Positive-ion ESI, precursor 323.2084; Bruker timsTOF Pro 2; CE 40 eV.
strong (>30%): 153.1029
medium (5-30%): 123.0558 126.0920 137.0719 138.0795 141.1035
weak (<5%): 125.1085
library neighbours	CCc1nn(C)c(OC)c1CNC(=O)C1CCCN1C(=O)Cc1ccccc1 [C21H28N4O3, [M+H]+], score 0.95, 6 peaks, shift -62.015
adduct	[M+H]+
formula	C16H26N4O3
fragments	153.1029 C8H13N2O+; 141.1035 C7H13N2O+; 138.0795 C7H10N2O+
rdbe	6
smiles	C1CCC(=O)N1C(CC)C(=O)NCc1c(CC)nn(C)c1OC
